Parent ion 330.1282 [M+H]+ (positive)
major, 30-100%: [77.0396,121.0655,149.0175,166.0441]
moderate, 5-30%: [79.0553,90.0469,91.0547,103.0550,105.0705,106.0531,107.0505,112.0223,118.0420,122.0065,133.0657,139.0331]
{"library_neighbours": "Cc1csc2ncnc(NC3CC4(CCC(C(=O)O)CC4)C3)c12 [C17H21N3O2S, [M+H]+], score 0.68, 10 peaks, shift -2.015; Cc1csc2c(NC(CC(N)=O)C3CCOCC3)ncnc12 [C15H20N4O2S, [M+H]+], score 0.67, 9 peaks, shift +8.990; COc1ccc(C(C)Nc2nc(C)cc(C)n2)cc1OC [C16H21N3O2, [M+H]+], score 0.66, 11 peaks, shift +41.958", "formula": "C17H19N3O2S", "fragments": "166.0441 C7H8N3S+; 149.0175 C7H5N2S+; 121.0655 C8H9O+", "groups": "methoxy; benzene ring; thiophene; pyrimidine", "smiles": "c1c(OC)cccc1C(COC)Nc1ncnc2scc(C)c12", "name": "N-[2-methoxy-1-(3-methoxyphenyl)ethyl]-5-methylthieno[2,3-d]pyrimidin-4-amine", "instrument": "Bruker timsTOF Pro 2", "collision_energy": "60 eV"}
